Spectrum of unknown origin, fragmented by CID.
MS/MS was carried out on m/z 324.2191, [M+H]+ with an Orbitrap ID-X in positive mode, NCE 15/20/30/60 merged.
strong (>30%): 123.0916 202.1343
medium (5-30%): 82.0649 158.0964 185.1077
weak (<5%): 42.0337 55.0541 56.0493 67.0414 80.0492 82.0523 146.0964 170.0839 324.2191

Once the [M+H]+ adduct is accounted for, M = 324.2191 - 1.0073 = 323.2118 Da.
Candidates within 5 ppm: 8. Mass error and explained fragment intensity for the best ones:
C16H26FN5O -1.0 ppm, 96%
C19H25N5 +2.6 ppm, 100%
C18H30ClN3 -3.1 ppm, 62%
C13H27F2N5O2 -4.5 ppm, 10%
C11H29N7O2S +4.6 ppm, 10%
On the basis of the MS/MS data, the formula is C19H25N5 (+2.6 ppm; 10 rings and double bonds).
Key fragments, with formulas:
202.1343 C12H16N3+, loss of C7H10N2
185.1077 C12H13N2+, loss of C7H13N3
123.0916 C7H11N2+, loss of C12H15N3
42.0337 C2H4N+, loss of C17H22N4
Which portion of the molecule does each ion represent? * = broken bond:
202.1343 *Nc1cnn(-c2cc(C)ccc2C)c1C
185.1077 *c1cnn(-c2cc(C)ccc2C)c1C
123.0916 *C(C)c1cc(C)n(C)n1
Identified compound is N-[1-(1,5-dimethyl-1H-pyrazol-3-yl)ethyl]-1-(2,5-dimethylphenyl)-5-methyl-1H-pyrazol-4-amine; C19H25N5; Cc1ccc(C)c(-n2ncc(NC(C)c3cc(C)n(C)n3)c2C)c1
